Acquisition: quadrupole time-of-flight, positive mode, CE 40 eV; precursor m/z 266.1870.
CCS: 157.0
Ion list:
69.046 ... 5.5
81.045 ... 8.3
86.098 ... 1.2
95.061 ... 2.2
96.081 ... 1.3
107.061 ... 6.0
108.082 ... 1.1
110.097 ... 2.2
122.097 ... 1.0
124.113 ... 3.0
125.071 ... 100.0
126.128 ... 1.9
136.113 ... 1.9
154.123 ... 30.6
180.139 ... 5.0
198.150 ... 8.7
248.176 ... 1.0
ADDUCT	[M+H]+
FORMULA	C14H23N3O2
SMILES	n1(CC(O)CN2CC(C)(C)C3COCC32)cccn1
